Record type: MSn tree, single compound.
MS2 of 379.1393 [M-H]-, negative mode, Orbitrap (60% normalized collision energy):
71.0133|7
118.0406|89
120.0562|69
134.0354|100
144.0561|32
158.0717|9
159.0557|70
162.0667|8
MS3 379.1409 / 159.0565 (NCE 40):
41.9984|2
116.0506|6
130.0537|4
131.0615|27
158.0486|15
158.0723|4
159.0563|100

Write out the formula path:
C20H19N4O4-, minus C11H12N2O3 gives C9H7N2O-
Provide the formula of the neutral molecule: C20H20N4O4. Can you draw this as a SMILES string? COc1ccccc1N1CC(C(=O)N2CCC(=O)Nc3ccncc32)CC1=O.
